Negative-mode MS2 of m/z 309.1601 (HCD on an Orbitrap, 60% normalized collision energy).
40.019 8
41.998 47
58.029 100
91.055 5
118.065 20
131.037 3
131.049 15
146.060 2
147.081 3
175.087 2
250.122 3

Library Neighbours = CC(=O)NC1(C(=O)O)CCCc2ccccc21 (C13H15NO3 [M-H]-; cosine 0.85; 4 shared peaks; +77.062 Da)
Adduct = [M-H]-
Formula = C19H22N2O2
Fragments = 118.065 C8H8N-; 58.029 C2H4NO-; 41.998 CNO-
Smiles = CC(=O)NC(Cc1ccccc1)C(=O)NC(C)c1ccccc1
